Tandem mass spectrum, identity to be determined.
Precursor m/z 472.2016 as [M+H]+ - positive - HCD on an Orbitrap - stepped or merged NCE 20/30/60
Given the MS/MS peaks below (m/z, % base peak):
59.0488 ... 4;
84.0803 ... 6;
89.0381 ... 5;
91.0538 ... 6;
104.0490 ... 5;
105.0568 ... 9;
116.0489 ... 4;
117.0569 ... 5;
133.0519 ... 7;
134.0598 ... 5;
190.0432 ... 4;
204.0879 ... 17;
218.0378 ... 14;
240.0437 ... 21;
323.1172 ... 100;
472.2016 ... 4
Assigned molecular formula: C23H29N5O4S
Annotation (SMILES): c1(CC)ccccc1NC(=O)C1CCCCN1S(=O)(=O)c1ccc2c(c1)nnn2CCOC
Name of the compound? N-(2-ethylphenyl)-1-{[1-(2-methoxyethyl)-1H-1,2,3-benzotriazol-5-yl]sulfonyl}piperidine-2-carboxamide
